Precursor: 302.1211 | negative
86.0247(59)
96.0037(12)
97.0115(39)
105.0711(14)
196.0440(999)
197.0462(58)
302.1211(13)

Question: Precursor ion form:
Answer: [M-H]-
Question: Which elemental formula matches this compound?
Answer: C17H21NO2S
Question: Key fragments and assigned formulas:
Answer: 196.0440 C9H10NO2S-; 97.0115 C5H5S-; 86.0247 C3H4NO2-
Question: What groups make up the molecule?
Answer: amide; alcohol; benzene ring; thiophene
Question: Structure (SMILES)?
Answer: C(CNC(=O)C(C)(O)C(C)c1ccccc1)c1cccs1
Question: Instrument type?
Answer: Bruker timsTOF Pro 2
Question: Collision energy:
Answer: 20/40/60 eV combined
Question: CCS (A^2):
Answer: 175.8
